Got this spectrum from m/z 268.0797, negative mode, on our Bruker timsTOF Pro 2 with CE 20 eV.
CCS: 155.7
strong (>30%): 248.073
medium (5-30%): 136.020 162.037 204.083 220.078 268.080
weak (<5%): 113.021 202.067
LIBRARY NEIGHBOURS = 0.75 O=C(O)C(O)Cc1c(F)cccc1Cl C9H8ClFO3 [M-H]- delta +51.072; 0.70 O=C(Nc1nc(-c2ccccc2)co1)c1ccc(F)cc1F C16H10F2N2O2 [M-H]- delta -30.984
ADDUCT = [M-H]-
FORMULA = C13H13F2NO3
FRAGMENTS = 248.073 C13H11FNO3-, 220.078 C12H11FNO2-, 136.020 C7H3FNO-
SMILES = C1(C)(C(=O)O)CCCN1C(=O)c1ccc(F)cc1F
